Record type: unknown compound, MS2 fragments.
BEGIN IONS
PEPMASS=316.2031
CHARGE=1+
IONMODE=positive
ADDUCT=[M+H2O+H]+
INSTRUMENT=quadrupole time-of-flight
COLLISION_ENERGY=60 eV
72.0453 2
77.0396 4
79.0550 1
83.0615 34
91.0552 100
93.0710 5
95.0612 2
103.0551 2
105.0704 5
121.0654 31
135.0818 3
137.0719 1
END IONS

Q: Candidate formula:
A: C18H23N3O
Q: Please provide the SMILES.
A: Cc1cccc2c1CN(C(=O)CCc1c(C)n[nH]c1C)CC2
Q: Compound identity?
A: 3-(3,5-dimethyl-1H-pyrazol-4-yl)-1-(8-methyl-1,2,3,4-tetrahydroisoquinolin-2-yl)propan-1-one
